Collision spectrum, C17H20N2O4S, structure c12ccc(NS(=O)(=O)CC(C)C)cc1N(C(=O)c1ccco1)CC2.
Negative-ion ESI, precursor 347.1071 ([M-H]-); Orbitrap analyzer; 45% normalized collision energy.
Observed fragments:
347.1060: 18 (C17H19N2O4S-) | 227.0816: 25 (C13H11N2O2-) | 226.0737: 100 (C13H10N2O2-) | 225.0659: 6 (C13H9N2O2-) | 199.0627: 3 (C12H9NO2-) | 185.0710: 7 (C11H9N2O-) | 87.0445: 3 | 63.9618: 3 (O2S-)
